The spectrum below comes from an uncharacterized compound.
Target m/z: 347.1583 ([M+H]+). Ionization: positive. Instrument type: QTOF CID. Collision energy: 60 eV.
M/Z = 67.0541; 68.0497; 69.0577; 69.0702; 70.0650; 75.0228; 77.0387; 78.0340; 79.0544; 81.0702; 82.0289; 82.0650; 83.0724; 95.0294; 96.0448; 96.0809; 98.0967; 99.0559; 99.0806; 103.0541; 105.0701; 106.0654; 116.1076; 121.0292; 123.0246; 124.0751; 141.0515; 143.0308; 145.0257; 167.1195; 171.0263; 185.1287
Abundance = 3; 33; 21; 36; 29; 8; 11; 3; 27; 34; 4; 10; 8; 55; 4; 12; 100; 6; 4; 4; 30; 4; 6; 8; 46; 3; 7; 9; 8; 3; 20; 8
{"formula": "C16H21F3N2O3", "smiles": "CC(O)C1CCN(C(=O)NCCOc2cccc(C(F)(F)F)c2)C1", "name": "3-(1-hydroxyethyl)-N-{2-[3-(trifluoromethyl)phenoxy]ethyl}pyrrolidine-1-carboxamide"}
